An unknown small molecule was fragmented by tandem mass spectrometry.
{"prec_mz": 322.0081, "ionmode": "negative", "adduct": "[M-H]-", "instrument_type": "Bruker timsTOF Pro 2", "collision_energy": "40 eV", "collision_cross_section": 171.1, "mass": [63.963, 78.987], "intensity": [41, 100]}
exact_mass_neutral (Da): 323.0150
What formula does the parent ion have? C12H14Cl2NO3S-
Which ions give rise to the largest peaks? 78.987 CH3O2S-, 63.963 O2S-
Formula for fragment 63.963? O2S-
Loss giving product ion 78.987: C11H11Cl2NO
Neutral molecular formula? C12H15Cl2NO3S
RDB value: 5
Can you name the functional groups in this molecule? amide; sulfone; benzene ring; aryl chloride
Assigned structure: CC(NC(=O)CCS(C)(=O)=O)c1cccc(Cl)c1Cl
